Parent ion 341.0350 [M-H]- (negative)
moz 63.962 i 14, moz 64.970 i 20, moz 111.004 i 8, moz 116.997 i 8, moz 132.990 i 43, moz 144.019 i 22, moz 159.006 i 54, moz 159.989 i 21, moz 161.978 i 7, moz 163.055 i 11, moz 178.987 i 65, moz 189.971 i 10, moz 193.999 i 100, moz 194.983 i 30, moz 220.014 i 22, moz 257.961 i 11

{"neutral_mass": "342.0417", "candidate_formulas": "C12H14ClF3N2O2S (+1.8 ppm), C10H14O13 (-3.4 ppm), C17H8F2N2O4 (-8.6 ppm), C17H14ClF3S (-10.0 ppm); 126 CHNOPSFCl formulas within 10 ppm", "formula": "C12H14ClF3N2O2S", "name": "4-chloro-N-(piperidin-4-yl)-3-(trifluoromethyl)benzene-1-sulfonamide", "smiles": "N(C1CCNCC1)S(=O)(=O)c1ccc(Cl)c(C(F)(F)F)c1", "instrument": "Bruker timsTOF Pro 2", "collision_energy": "60 eV", "ccs": "169.4"}
